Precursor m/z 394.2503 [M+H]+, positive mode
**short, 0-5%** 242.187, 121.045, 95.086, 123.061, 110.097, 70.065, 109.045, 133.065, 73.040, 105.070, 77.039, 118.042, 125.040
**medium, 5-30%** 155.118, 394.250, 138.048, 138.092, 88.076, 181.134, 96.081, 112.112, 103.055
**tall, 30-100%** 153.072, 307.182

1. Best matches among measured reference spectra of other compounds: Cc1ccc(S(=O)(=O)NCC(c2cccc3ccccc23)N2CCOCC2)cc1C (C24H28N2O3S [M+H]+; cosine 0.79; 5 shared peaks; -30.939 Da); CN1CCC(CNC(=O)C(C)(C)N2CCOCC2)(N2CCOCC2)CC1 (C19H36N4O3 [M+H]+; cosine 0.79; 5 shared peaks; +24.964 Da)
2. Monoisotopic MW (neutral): 393.2428
3. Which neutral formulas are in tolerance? C21H32FN3O3 (+0.6 ppm), C11H30F3N9O3 (+1.7 ppm), C16H36ClN7S (-2.8 ppm), C26H32FNO (-9.6 ppm); 38 CHNOPSFCl formulas within 10 ppm
4. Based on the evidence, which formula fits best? C21H32FN3O3
5. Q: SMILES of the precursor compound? CCC1(N2CCOCC2)CCN(C(=O)NC(C)c2ccc(OC)c(F)c2)CC1
6. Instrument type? Bruker timsTOF Pro 2
7. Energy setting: 20/40/60 eV combined
8. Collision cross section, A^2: 186.4
